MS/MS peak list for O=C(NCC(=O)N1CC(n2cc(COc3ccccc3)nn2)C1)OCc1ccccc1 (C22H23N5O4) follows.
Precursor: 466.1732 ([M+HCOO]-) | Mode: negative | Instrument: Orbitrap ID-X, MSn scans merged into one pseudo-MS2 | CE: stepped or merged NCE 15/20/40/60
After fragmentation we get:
Peak m/z;intensity;Ion
41.998;0.56;CNO-
44.998;0.18;CHO2-
65.040;0.08;C5H5-
68.025;0.15;C2H2N3-
83.025;0.06;C3H3N2O-
93.035;1.00;C6H5O-
111.020;0.43;C4H3N2O2-
119.050;0.03;C8H7O-
131.038;0.04;C8H5NO-
174.067;0.23;C9H8N3O-
190.062;0.03;
312.110;0.22;C15H14N5O3-
